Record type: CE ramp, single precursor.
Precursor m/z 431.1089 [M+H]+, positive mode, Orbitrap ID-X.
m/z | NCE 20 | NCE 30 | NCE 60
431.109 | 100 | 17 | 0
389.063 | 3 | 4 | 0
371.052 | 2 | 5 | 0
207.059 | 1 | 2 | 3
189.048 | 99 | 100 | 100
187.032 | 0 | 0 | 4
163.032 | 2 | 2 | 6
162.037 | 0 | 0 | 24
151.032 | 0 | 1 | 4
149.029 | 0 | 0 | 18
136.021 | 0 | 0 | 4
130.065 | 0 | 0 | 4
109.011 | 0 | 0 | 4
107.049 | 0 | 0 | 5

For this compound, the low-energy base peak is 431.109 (C21H23N2O4S2+) and the high-energy base peak is 189.048 (C10H9N2S+).
Chemical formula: C21H22N2O4S2. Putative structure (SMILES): CC(C)S(=O)(=O)c1ccc(CC(=O)OC2CN(c3nc4ccccc4s3)C2)cc1.
